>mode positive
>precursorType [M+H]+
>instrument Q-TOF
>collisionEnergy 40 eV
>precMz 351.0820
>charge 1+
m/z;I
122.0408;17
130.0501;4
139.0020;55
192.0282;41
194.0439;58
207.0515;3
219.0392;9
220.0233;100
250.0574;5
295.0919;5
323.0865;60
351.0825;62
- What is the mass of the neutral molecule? 350.0737
- Proposed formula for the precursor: C16H16FN2O4S+
- Can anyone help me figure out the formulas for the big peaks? 323.0865 C15H16FN2O3S+; 220.0233 C11H7FNOS+; 194.0439 C10H9FNS+; 192.0282 C10H7FNS+; 139.0020 C6H3O4+
- State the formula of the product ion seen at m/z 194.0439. C10H9FNS+
- Neutral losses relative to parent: CO (carbon monoxide) to 323.0865
- Give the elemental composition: C16H15FN2O4S
- IHD? 10
- Notes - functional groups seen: carboxylic acid, amide, benzene ring, morpholine, thiazole, aryl fluoride
- What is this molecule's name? 4-[2-(4-fluorophenyl)-4-methyl-1,3-thiazole-5-carbonyl]morpholine-2-carboxylic acid
- Enter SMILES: Cc1nc(-c2ccc(F)cc2)sc1C(=O)N1CCOC(C(=O)O)C1
